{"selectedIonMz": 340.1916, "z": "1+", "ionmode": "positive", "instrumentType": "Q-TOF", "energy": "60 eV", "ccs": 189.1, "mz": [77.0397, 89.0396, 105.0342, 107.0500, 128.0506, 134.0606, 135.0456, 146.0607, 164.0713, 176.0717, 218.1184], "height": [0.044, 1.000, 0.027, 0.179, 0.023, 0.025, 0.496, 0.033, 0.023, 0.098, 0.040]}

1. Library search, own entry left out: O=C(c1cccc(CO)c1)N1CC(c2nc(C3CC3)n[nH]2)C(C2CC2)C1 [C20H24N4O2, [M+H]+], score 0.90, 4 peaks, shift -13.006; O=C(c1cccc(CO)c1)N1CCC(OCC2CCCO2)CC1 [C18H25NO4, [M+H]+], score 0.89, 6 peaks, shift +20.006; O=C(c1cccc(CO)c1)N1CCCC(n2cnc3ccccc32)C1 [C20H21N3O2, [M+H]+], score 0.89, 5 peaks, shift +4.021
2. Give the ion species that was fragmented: [M+H]+
3. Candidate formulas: C21H25NO3 (+2.6 ppm), C16H23F2N5O (-8.1 ppm), C11H29N7OS2 (-9.4 ppm); 31 CHNOPSFCl formulas within 10 ppm
4. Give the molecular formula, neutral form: C21H25NO3
5. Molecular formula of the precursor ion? C21H26NO3+
6. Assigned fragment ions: 135.0456 C8H7O2+; 107.0500 C7H7O+; 89.0396 C7H5+
7. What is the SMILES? Cc1cccc(C)c1OC1CCN(C(=O)c2cccc(CO)c2)CC1
